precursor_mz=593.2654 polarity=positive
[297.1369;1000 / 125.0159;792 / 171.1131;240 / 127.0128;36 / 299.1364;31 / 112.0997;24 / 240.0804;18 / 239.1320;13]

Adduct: [2M+H]+
Formula: C15H21ClN2O2
Smiles: c1cccc(Cl)c1COCC(=O)N1CC(C)NC(C)C1
Instrument: Bruker timsTOF Pro 2
Collision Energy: 40 eV
Ccs: 234.9
